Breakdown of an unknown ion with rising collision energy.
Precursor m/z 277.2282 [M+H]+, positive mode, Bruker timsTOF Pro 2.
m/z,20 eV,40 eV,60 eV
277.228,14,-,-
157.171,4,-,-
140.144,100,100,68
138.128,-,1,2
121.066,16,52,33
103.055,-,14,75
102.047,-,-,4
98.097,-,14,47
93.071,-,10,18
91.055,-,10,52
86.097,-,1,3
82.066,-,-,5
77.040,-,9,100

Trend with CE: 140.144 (C9H18N+) dominant early, 77.040 (C6H5+) dominant late.
- Major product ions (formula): 140.144 C9H18N+, 121.066 C8H9O+, 103.055 C8H7+, 98.097 C6H12N+, 93.071 C7H9+, 91.055 C7H7+, 77.040 C6H5+
- Neutral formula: C17H28N2O
- Any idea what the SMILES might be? C(NC(C)c1cccc(O)c1)C1CCN(CCC)CC1
